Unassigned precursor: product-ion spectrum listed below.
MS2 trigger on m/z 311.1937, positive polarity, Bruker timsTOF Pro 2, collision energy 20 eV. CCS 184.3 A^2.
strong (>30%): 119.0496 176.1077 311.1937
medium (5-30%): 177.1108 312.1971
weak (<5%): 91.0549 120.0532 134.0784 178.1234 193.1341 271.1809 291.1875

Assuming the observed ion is [M+H]+, M is 311.1937 - 1.0073 = 310.1864 Da.
The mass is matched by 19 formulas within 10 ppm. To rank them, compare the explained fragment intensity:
C17H24F2N2O +2.4 ppm, 83%
C16H26N2O4 -9.1 ppm, 82%
C12H22N8O2 -0.5 ppm, 81%
C9H23FN8O3 -4.2 ppm, 64%
C10H27N6O3P -5.8 ppm, 63%
Peak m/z 291.1875 is consistent with C17H24FN2O+, a subformula of C17H24F2N2O but not of C16H26N2O4.
Result: C17H24F2N2O explains the most MS/MS signal at +2.4 ppm, RDBE 6.
The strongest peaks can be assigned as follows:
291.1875 C17H24FN2O+, loss of hydrogen fluoride (FH)
271.1809 C17H23N2O+, loss of F2H2
176.1077 C11H14NO+, loss of C6H11F2N
119.0496 C8H7O+, loss of C9H18F2N2
Substructures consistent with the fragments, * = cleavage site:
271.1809 *CC1(C*)CC(NCc2cccc(C(=O)NCCC)c2)C1
176.1077 *Cc1cccc(C(=O)NCCC)c1
119.0496 *Cc1cccc(C(*)=O)c1
Confirmed: CCCNC(=O)c1cccc(CNC2CC(CF)(CF)C2)c1 (C17H24F2N2O).
